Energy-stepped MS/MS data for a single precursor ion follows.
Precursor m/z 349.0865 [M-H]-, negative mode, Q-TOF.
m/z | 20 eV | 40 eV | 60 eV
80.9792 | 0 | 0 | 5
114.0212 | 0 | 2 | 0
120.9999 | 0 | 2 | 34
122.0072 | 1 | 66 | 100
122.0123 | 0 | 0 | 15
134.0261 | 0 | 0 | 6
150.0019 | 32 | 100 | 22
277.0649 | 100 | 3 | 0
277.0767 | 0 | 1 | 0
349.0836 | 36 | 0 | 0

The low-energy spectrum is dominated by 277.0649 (C13H13N2O3S-), the high-energy spectrum by 122.0072 (C6H4NS-).
- Fragment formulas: 277.0649 C13H13N2O3S-; 150.0019 C7H4NOS-; 122.0072 C6H4NS-; 120.9999 C6H3NS-
- What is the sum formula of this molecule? C16H18N2O5S
- Assigned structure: O=C(O)CCN(CC1CCCO1)C(=O)c1ncoc1-c1cccs1
